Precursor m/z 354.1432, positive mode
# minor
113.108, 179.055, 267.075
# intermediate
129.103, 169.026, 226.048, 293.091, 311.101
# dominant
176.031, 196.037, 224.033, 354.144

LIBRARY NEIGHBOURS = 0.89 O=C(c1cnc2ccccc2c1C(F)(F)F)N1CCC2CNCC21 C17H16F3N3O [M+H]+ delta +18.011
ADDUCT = [M+H]+
FORMULA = C17H18F3N3O2
SMILES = O=C(c1cnc2ccccc2c1C(F)(F)F)N1CCN(CCO)CC1
INSTRUMENT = Bruker timsTOF Pro 2
COLLISION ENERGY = stepped 20/40/60 eV
CCS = 182.4
